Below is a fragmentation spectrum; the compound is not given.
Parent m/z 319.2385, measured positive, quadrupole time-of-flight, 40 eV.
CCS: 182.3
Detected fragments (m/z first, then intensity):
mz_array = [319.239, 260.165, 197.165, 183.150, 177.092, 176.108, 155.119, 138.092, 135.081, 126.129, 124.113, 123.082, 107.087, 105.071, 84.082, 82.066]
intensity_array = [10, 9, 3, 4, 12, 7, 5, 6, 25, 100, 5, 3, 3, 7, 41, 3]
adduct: [M+H]+
formula: C19H30N2O2
groups: amide, tertiary amine, benzene ring, piperidine
smiles: C1(NC(=O)CCOc2ccc(C)c(C)c2)CCN(C(C)C)CC1
